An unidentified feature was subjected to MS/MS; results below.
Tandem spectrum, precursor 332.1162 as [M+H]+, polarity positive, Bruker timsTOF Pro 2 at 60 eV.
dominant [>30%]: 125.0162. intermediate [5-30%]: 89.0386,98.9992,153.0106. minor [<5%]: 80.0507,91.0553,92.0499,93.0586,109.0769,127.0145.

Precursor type [M+H]+; M(neutral) = 332.1162 - 1.0073 = 331.1089 Da.
Taking C17H18ClN3O2 from the 58 candidates at 10 ppm (+0.5 ppm error, RDBE 10).
Given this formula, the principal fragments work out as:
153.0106 C8H6ClO+, loss of C9H13N3O
125.0162 C7H6Cl+, loss of C10H13N3O2; chlorobenzyl
92.0499 C6H6N+, loss of C11H13ClN2O2
91.0553 C7H7+, loss of C10H12ClN3O2
89.0386 C7H5+, loss of C10H14ClN3O2
Fragmentation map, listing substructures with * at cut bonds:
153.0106 *C(=O)c1cccc(Cl)c1C
125.0162 *c1cccc(Cl)c1C
92.0499 *Cc1cccnc1
91.0553 *c1cccc(*)c1C
Solution: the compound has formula C17H18ClN3O2 and SMILES O=C(NCCC(=O)NCc1cccnc1)c1cccc(Cl)c1C.
